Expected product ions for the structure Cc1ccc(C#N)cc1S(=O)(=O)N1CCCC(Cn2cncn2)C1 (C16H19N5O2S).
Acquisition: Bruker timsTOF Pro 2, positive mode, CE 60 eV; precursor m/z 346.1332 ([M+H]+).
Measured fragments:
82.066 8 C5H8N+
89.039 38 C7H5+
96.081 4 C6H10N+
116.050 100 C8H6N+
Ion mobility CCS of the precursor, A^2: 180.7
